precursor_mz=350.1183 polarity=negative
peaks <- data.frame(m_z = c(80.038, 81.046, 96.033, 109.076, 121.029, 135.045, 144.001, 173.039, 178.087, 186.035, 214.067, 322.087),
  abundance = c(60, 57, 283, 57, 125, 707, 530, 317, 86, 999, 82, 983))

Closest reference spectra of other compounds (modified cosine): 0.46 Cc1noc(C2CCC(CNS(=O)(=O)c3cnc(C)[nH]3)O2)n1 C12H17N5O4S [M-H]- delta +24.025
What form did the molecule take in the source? [M-H]-
Which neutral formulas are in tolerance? C10H20F3N3O7 (+0.7 ppm), C16H21N3O4S (+0.9 ppm), C13H22FN3O5S (-2.4 ppm), C13H19F6NO3 (-3.8 ppm), C11H19ClFN7O3 (+9.6 ppm); 73 CHNOPSFCl formulas within 10 ppm
Which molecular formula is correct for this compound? C16H21N3O4S
Label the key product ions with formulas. 322.087 C14H16N3O4S-, 178.087 C10H12NO2-, 144.001 C4H4N2O2S-, 135.045 C8H7O2-, 121.029 C7H5O2-, 109.076 C6H9N2-, 81.046 C4H5N2-, 80.038 C4H4N2-
Annotation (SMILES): CCn1cc(S(=O)(=O)N2CCOC(c3cccc(O)c3)C2)nc1C
Which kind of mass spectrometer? Bruker timsTOF Pro 2
CE: 40 eV
CCS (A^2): 186.8
